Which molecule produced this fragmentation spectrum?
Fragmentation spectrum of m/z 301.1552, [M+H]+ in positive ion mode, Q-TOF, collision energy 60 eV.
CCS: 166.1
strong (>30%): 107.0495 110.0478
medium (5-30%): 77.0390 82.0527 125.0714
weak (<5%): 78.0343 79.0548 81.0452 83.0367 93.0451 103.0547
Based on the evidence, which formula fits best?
C17H20N2O3
Annotated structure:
CCOc1ccc(CCC(=O)Nc2ncccc2OC)cc1
